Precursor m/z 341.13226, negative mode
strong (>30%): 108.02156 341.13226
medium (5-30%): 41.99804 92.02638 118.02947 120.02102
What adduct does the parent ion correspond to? [M-H]-. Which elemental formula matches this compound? C19H22N2O2S. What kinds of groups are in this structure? amide, benzene ring, thiophene. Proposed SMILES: CCc1ccc(C=NNC(=O)c2ccc(OC3CCCC3)cc2)s1. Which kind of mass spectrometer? Orbitrap ID-X, MSn scans merged into one pseudo-MS2. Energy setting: stepped or merged NCE 20/40/45/60.
